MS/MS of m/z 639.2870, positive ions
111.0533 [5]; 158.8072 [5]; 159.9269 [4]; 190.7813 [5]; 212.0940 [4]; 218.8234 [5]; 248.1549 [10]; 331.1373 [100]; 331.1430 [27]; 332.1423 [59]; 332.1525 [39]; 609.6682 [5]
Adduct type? [2M+Na]+
Elemental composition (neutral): C14H20N4O4
Which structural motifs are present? amide, morpholine
Structure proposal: N1(C(=O)C2CN(C(C)=O)C2)CCOC(C)C1c1nc(C)no1
Which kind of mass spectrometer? Bruker timsTOF Pro 2
Which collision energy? 60 eV
CCS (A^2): 239.5
